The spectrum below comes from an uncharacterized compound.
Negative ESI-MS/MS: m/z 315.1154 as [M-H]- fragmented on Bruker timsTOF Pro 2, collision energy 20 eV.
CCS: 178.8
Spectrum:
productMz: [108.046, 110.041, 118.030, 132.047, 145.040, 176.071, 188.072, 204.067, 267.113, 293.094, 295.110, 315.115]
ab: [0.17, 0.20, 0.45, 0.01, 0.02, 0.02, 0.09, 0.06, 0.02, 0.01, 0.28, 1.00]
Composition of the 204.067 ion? C11H10NO3-. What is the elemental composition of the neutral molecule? C17H17FN2O3. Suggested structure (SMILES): COC(=O)c1ccc(C)c(NCC(=O)Nc2ccccc2F)c1.
